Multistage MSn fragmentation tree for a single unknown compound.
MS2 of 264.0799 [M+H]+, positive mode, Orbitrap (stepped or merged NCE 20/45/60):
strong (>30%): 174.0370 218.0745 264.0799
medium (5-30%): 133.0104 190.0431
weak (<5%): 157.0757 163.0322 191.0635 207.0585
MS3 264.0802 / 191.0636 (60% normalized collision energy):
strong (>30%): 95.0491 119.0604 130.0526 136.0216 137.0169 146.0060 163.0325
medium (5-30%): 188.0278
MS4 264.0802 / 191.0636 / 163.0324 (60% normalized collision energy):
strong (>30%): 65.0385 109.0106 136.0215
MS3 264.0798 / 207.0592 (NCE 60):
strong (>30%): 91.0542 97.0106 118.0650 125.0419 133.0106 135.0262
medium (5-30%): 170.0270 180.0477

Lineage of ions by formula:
C12H14N3O2S+, minus C2H3NO2 gives C10H11N2S+, minus C2H4 gives C8H7N2S+
C12H14N3O2S+, minus C2H3NO gives C10H11N2OS+
- Elemental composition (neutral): C12H13N3O2S
- Putative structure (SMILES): O=C(O)CNc1ncnc2sc3c(c12)CCCC3
